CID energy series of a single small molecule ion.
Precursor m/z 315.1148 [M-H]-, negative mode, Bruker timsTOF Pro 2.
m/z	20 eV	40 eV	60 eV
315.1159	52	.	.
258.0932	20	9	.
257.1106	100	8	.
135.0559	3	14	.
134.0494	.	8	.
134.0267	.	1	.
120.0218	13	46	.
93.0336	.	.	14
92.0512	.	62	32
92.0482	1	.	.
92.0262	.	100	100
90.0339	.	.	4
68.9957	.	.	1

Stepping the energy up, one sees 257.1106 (C15H14FN2O-) lose its lead to 92.0262 (C6H4O-).
For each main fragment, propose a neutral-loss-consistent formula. 258.0932 C15H13FNO2-, 257.1106 C15H14FN2O-, 120.0218 C7H4O2-, 93.0336 C6H5O-, 92.0262 C6H4O-
Determine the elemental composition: C17H17FN2O3
Enter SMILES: Cc1ccc(CNC(=O)c2ccc(OCC(N)=O)cc2)cc1F
